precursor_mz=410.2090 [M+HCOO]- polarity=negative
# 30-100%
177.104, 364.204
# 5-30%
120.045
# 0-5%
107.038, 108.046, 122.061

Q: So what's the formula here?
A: C22H27N3O2
Q: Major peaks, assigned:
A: 364.204 C22H26N3O2-, 177.104 C10H13N2O-, 120.045 C7H6NO-
Q: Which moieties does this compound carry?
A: phenol; aniline nitrogen; urea; benzene ring; piperazine
Q: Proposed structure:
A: O=C(NCC1CC(c2ccccc2)C1)N1CCN(c2cccc(O)c2)CC1
Q: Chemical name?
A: 4-(3-hydroxyphenyl)-N-[(3-phenylcyclobutyl)methyl]piperazine-1-carboxamide
Q: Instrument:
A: Bruker timsTOF Pro 2
Q: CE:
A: stepped 20/40/60 eV
Q: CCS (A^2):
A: 198.3
